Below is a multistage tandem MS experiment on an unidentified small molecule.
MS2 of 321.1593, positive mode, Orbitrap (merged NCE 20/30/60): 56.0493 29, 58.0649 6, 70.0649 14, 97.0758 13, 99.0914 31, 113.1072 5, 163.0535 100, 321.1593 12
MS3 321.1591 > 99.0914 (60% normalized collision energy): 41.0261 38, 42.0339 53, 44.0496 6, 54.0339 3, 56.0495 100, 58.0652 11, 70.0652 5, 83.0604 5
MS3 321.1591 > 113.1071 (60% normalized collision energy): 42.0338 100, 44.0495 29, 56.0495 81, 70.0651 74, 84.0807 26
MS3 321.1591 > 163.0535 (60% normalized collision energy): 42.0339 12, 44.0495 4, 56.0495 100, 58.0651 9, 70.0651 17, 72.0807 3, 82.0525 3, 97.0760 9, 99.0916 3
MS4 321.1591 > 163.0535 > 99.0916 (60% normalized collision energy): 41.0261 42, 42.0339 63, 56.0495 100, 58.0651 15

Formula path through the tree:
C12H25N4O4S+ -(C7H14N2O4S)-> C5H11N2+
C12H25N4O4S+ -(C6H12N2O4S)-> C6H13N2+
C12H25N4O4S+ -(C7H14N2O2)-> C5H11N2O2S+ -(O2S)-> C5H11N2+
Adduct: [M+H]+
Formula: C12H24N4O4S
Smiles: CC(C(=O)O)N1CCN(S(=O)(=O)N2CCN(C)CC2)CC1
